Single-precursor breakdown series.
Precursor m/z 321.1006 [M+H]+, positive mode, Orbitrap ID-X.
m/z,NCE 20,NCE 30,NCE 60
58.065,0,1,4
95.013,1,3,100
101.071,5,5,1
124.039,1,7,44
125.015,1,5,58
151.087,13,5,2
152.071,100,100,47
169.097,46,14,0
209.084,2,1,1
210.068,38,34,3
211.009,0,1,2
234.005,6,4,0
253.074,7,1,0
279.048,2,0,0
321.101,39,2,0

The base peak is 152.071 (C8H10NO2+) when the collision energy is low and 95.013 (C5H3O2+) when it is high.
Which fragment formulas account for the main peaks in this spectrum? 210.068 C11H13ClNO+; 169.097 C8H13N2O2+; 152.071 C8H10NO2+; 151.087 C8H11N2O+; 125.015 C7H6Cl+; 124.039 C6H6NO2+; 95.013 C5H3O2+. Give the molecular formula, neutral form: C16H17ClN2O3. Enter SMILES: O=C(Cc1ccc(Cl)cc1)NCCCNC(=O)c1ccco1.
